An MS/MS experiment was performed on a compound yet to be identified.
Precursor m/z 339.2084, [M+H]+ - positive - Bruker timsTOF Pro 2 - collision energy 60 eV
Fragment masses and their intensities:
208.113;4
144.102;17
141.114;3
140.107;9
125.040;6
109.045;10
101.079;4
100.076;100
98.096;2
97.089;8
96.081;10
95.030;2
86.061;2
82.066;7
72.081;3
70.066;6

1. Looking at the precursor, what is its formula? C18H28FN2O3+
2. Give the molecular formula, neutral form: C18H27FN2O3
3. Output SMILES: OC(CN1CCOCC1)CN1CCC(Oc2ccc(F)cc2)CC1
